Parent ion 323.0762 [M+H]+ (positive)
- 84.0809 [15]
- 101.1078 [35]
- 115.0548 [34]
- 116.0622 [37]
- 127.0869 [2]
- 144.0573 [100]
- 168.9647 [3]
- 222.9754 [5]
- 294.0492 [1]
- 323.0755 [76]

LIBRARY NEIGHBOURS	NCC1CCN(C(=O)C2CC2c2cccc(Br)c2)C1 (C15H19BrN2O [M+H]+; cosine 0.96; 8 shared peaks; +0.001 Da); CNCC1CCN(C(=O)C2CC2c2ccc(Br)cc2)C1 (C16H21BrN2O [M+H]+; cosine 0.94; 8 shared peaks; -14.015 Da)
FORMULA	C15H19BrN2O
SMILES	NCC1CCN(C(=O)C2CC2c2ccc(Br)cc2)C1
INSTRUMENT	Bruker timsTOF Pro 2
COLLISION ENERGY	20/40/60 eV combined
CCS	176.8
